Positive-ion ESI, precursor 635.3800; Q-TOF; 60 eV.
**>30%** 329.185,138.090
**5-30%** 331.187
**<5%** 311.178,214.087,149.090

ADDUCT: [2M+Na]+
NEUTRAL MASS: 306.1943
FORMULA: C17H26N2O3
PRECURSOR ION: C34H52N4NaO6+
SMILES: CCOc1ccc(CNC(=O)N2CCCC2(C)CO)cc1C
